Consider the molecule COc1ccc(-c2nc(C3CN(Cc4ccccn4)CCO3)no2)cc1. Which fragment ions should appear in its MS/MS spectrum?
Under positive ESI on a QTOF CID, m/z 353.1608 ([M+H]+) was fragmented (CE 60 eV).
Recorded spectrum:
'77.0394','35' C6H5+
'85.0531','77'
'92.0503','54' C6H6N+
'93.0580','100' C6H7N+
'104.0501','43' C7H6N+
'106.0659','58' C7H8N+
'121.0767','40' C7H9N2+
'135.0445','44'
